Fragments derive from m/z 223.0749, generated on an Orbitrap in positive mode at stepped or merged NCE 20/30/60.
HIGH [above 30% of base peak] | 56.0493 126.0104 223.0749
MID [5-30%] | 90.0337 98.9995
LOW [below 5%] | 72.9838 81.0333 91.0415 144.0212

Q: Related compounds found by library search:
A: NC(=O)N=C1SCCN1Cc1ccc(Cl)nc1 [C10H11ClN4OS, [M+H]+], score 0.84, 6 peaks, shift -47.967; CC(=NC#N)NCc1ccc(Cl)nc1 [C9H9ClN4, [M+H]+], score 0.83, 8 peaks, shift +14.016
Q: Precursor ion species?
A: [M+H]+
Q: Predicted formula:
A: C10H11ClN4
Q: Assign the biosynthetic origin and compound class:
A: Alkaloids / Nicotinic acid alkaloids
Q: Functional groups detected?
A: nitrile, pyridine, aryl chloride
Q: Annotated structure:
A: CC(=NC#N)N(C)Cc1ccc(Cl)nc1
Q: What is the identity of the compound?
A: Acetamiprid
Q: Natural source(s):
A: Streptomyces canus
